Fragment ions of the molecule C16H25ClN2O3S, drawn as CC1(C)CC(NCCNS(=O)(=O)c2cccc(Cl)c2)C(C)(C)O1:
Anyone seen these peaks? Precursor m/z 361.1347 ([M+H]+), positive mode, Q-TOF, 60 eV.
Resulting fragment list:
peaks = [(75.0238, 5, "C6H3+"), (84.0815, 6, "C5H10N+"), (110.9999, 100, "C6H4Cl+"), (139.0064, 5), (174.9620, 8, "C6H4ClO2S+")]
Collision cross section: 185.9
